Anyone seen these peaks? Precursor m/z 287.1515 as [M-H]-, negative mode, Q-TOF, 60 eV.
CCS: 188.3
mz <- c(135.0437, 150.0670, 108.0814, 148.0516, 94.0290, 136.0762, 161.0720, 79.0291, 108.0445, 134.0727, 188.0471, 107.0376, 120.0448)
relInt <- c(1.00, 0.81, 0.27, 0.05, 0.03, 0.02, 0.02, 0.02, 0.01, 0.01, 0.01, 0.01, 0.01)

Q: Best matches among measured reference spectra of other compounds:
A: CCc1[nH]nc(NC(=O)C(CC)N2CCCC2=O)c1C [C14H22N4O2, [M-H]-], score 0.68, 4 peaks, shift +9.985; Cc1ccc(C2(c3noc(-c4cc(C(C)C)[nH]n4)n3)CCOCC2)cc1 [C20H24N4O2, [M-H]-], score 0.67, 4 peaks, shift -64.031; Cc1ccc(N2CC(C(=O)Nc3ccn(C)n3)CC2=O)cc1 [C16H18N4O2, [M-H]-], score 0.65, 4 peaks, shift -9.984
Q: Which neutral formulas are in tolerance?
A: C15H20N4O2 (+0.5 ppm), C8H20N10S (-1.9 ppm), C10H21ClN8 (+3.5 ppm), C10H20F4N4O (+5.0 ppm), C14H24O6 (+5.2 ppm); 17 CHNOPSFCl formulas within 10 ppm
Q: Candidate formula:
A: C15H20N4O2
Q: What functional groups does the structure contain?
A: amide, pyridine, pyrazole
Q: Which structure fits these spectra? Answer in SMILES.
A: CCc1n[nH]c(NC(=O)c2cc(O)nc(C(C)C)c2)c1C
